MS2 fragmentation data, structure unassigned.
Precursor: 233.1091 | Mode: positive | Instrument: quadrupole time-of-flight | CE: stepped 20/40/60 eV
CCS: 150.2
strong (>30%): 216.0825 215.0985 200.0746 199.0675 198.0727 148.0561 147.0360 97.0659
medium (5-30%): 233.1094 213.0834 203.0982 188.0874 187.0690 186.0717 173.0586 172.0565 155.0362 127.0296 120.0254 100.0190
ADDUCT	[M+H-H2O]+
FORMULA	C13H15FN2O2
SMILES	N#Cc1c(F)cccc1NCC1(O)CCOCC1
